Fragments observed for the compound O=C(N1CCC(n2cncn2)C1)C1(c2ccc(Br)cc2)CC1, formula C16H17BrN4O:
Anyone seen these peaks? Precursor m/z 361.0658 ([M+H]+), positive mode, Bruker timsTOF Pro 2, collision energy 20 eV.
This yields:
(361.066) 1000 <C16H18BrN4O+>; (292.034) 167 <C14H15BrNO+>; (264.038) 51 <C13H15BrN+>; (222.976) 467 <C10H8BrO+>; (194.981) 486 <C9H8Br+>; (116.063) 153 <C9H8+>; (115.054) 26 <C9H7+>
